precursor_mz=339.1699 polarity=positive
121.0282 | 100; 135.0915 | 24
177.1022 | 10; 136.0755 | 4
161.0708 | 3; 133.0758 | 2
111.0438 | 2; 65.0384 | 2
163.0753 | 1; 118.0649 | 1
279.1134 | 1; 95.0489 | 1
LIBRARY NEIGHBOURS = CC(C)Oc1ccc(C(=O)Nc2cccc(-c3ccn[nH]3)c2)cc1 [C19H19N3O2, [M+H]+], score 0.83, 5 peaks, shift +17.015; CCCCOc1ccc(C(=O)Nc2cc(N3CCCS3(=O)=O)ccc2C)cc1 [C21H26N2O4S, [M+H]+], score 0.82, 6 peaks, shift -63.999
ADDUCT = [M+H]+
NEUTRAL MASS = 338.1630
FORMULA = C20H22N2O3
FRAGMENTS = 177.1022 C10H13N2O+; 136.0755 C8H10NO+; 135.0915 C8H11N2+; 121.0282 C7H5O2+
SMILES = c1cc(C(=O)Nc2ccc3c(c2)N(C(C)=O)CC3)ccc1OC(C)C
NAME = N-(1-acetyl-2,3-dihydro-1H-indol-6-yl)-4-(propan-2-yloxy)benzamide
INSTRUMENT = Orbitrap ID-X
COLLISION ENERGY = 60% (normalized)
